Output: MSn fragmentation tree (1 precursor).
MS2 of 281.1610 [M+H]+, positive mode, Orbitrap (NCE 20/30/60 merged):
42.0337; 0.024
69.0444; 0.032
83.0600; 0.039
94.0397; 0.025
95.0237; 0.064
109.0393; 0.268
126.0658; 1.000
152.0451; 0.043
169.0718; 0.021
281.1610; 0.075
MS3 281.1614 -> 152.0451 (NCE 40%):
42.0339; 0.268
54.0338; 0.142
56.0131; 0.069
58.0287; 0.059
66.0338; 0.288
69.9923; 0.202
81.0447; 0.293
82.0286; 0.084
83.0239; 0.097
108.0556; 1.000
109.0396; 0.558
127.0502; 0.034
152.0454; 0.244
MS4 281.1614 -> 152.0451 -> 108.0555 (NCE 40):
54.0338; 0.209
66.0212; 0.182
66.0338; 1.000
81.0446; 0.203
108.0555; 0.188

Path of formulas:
C13H21N4O3+ -(C7H15NO)-> C6H6N3O2+ -(CO2)-> C5H6N3+
Question: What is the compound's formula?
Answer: C13H20N4O3
Question: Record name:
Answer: 1-(2,2-dimethyloxan-4-yl)-3-(2-methoxypyrimidin-4-yl)urea
Question: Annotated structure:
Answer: COc1nccc(NC(=O)NC2CCOC(C)(C)C2)n1
